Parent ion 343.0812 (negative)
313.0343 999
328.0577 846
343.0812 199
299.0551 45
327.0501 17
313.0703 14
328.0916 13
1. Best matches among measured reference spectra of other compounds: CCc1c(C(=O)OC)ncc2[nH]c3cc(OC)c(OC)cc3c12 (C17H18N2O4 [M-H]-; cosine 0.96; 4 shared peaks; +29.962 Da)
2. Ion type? [M-H]-
3. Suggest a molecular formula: C18H16O7
4. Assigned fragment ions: 328.0577 C17H12O7-, 313.0343 C16H9O7-, 299.0551 C16H11O6-
5. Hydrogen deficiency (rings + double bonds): 11
6. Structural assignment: COc1cc(O)c2c(=O)c(OC)c(-c3ccc(OC)c(O)c3)oc2c1
7. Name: Ayanin
8. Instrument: Orbitrap ID-X
9. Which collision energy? 30% (normalized)
